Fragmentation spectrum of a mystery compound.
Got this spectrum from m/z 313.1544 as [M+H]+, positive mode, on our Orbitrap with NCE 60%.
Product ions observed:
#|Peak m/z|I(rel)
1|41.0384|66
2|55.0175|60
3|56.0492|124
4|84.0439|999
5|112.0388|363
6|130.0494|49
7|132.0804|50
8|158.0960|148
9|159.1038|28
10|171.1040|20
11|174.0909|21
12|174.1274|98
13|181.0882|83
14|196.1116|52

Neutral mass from [M+H]+: 313.1544 - 1.0073 = 312.1471 Da.
The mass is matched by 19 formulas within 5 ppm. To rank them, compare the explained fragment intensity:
C18H20N2O3 -0.9 ppm, 100%
C12H21N6O2P +2.4 ppm, 98%
C11H17FN8O2 +4.1 ppm, 98%
C8H18F2N8O3 +0.4 ppm, 96%
C15H21FN2O4 -4.5 ppm, 94%
Best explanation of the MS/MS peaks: C18H20N2O3 (-0.9 ppm, RDBE 10).
Explained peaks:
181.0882 C13H11N+, loss of C5H10NO3
174.1274 C12H16N+, loss of C6H5NO3
158.0960 C11H12N+, loss of C7H9NO3
112.0388 C5H6NO2+, loss of C13H15NO
84.0439 C4H6NO+, loss of C14H15NO2
56.0492 C3H6N+, loss of C15H15NO3
41.0384 C3H5+, loss of C15H16N2O3
Output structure CC1=CC(C)(C)N(C(=O)CN2C(=O)CCC2=O)c2ccccc21, formula C18H20N2O3.
